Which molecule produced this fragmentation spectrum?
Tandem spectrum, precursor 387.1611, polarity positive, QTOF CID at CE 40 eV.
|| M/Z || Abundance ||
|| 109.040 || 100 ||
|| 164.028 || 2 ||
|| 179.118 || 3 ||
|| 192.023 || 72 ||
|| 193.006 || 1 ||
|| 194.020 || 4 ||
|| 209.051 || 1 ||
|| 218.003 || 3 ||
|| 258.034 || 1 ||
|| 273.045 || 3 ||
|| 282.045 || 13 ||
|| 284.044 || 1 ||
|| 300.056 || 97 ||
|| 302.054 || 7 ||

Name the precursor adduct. [M+H]+
Best-fit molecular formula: C18H22N6O2S
Which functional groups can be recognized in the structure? amide; pyrazole; thiazole
What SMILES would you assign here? CCC(CC)n1nc(C)cc1C(=O)Nc1nc(-c2c[nH]c(C(N)=O)c2)cs1
